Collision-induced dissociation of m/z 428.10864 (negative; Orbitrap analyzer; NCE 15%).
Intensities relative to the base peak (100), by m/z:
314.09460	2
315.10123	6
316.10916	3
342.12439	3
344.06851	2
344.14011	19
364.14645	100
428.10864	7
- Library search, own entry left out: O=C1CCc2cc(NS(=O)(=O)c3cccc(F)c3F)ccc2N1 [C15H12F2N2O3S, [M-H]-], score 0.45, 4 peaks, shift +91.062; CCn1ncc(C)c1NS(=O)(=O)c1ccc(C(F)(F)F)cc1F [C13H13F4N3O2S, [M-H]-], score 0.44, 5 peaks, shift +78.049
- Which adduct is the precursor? [M-H]-
- Candidate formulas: C21H20FN3O4S (+0.1 ppm), C32H15NO (+1.3 ppm), C23H24ClNO3S (-1.5 ppm), C12H20FN5O11 (+3.7 ppm); 114 CHNOPSFCl formulas within 5 ppm
- What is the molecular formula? C21H20FN3O4S
- Which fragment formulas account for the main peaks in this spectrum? 364.14645 C21H19FN3O2-; 344.14011 C21H18N3O2-; 342.12439 C21H16N3O2-
- Losses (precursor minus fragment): O2S (sulfur dioxide) to 364.14645
- Deduced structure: CCOc1ccc2ccccc2c1C(=O)Nc1cc2c(cc1F)N(C)S(=O)(=O)N2C
